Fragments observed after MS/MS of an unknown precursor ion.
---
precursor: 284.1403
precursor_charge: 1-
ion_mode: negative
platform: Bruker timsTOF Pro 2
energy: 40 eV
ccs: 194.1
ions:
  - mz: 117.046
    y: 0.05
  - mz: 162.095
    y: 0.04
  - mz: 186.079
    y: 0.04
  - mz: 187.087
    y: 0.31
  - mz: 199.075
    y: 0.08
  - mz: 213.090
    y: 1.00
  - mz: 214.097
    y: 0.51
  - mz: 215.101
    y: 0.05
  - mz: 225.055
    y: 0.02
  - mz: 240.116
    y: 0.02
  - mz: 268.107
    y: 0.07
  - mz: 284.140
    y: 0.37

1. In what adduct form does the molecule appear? [M-H]-
2. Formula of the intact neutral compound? C16H19N3O2
3. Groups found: amide, benzene ring, pyrimidine
4. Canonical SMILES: CCc1cc(=O)[nH]c(-c2cccc(NC(=O)C(C)C)c2)n1
